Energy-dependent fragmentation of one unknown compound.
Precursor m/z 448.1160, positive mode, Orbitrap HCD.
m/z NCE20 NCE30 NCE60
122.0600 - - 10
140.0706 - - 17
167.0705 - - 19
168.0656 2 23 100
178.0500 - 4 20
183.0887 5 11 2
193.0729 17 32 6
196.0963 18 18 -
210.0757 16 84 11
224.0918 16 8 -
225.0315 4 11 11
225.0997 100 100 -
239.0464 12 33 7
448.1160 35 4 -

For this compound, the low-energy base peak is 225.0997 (C11H15NO4+) and the high-energy base peak is 168.0656 (C8H10NO3+).
- So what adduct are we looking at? [M+H]+
- Fragment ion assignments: 239.0464 C12H12ClO3+; 225.0997 C11H15NO4+; 225.0315 C11H10ClO3+; 224.0918 C11H14NO4+; 210.0757 C10H12NO4+; 196.0963 C10H14NO3+; 193.0729 C10H11NO3+; 183.0887 C9H13NO3+
- Formula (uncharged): C22H22ClNO7
- Structure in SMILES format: COc1cc(NC(=O)COc2cc3oc(=O)c(C)c(C)c3cc2Cl)cc(OC)c1OC
